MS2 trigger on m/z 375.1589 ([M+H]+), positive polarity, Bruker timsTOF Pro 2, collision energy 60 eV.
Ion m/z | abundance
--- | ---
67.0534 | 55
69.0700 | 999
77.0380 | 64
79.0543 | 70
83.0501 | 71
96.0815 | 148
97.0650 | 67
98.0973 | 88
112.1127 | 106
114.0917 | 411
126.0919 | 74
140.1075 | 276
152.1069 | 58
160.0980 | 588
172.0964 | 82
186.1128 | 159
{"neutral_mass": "374.1512", "precursor_ion": "C16H27N2O6S+", "fragments": "160.0980 C7H14NO3+; 114.0917 C6H12NO+; 69.0700 C5H9+", "formula": "C16H26N2O6S", "rdbe": "5", "groups": "carboxylic acid; amide; alcohol; sulfonamide; piperidine", "smiles": "O=C(O)C(O)C1CCCN(S(=O)(=O)C2CN(C(=O)C3CCCC3)C2)C1"}
